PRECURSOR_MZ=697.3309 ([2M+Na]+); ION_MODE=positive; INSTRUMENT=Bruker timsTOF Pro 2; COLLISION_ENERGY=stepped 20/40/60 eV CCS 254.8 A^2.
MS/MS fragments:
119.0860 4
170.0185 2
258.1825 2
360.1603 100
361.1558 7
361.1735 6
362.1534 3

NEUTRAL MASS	337.1712
FORMULA	C18H27NO3S
SMILES	Cc1cccc(C)c1CN(CC1CCCO1)C1CCS(=O)(=O)C1
